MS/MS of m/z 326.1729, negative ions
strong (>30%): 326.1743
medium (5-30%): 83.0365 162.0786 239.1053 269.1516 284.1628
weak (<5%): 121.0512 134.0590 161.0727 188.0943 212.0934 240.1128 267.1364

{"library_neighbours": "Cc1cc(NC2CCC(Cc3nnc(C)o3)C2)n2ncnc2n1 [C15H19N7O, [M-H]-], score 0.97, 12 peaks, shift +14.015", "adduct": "[M-H]-", "candidate_formulas": "C16H21N7O (-1.8 ppm), C18H30ClNS (+4.4 ppm), C10H26ClN7O3 (+4.9 ppm); 29 CHNOPSFCl formulas within 10 ppm", "formula": "C16H21N7O", "fragments": "284.1628 C14H18N7-, 162.0786 C7H8N5-, 161.0727 C9H9N2O-", "smiles": "CCc1cc(NC2CCC(Cc3nnc(C)o3)C2)n2ncnc2n1", "instrument": "Bruker timsTOF Pro 2", "collision_energy": "stepped 20/40/60 eV", "ccs": "179.5"}
